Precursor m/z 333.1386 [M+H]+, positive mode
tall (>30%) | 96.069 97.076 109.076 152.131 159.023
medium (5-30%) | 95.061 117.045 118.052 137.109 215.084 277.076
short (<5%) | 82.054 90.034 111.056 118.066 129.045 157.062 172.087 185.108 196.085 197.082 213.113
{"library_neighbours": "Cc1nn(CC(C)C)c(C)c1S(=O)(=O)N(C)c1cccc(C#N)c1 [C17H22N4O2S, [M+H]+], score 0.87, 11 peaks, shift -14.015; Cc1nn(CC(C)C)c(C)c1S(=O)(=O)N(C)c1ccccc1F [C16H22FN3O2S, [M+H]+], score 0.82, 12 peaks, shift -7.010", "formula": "C16H20N4O2S", "fragments": "152.131 C9H16N2+, 117.045 C7H5N2+, 109.076 C6H9N2+, 97.076 C5H9N2+, 96.069 C5H8N2+", "groups": "aniline nitrogen, nitrile, sulfonamide, benzene ring, pyrazole", "smiles": "Cc1nn(CC(C)C)c(C)c1S(=O)(=O)Nc1ccccc1C#N", "instrument": "Bruker timsTOF Pro 2", "collision_energy": "40 eV", "ccs": "171.4"}
